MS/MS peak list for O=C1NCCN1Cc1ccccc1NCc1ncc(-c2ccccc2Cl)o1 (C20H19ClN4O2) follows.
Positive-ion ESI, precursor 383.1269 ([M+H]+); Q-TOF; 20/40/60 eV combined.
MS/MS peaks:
high [> 30 %]: m/z 99.056 [C4H7N2O+],118.066 [C8H8N+],137.016,180.022 [C9H7ClNO+],297.080 [C17H14ClN2O+]
mid [5–30 %]: m/z 91.055 [C7H7+],117.058 [C8H7N+],125.016 [C7H6Cl+],192.022 [C10H7ClNO+],285.079 [C16H14ClN2O+],383.128 [C20H20ClN4O2+]
CCS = 190.6
